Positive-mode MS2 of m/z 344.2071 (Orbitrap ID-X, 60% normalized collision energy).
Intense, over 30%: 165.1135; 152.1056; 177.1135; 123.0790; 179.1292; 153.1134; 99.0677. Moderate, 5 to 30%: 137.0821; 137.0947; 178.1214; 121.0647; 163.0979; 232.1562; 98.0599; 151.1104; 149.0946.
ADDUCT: [M+H]+
NEUTRAL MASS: 343.2008
CANDIDATE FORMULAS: C18H25N5O2 (-2.9 ppm), C11H30FN7S2 (+2.9 ppm), C18H30FNO2S (+4.9 ppm); 16 CHNOPSFCl formulas within 5 ppm
FORMULA: C18H25N5O2
PRECURSOR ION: C18H26N5O2+
SMILES: Cc1nc(NCCNC(=O)C(C)Oc2ccccc2)cc(N(C)C)n1
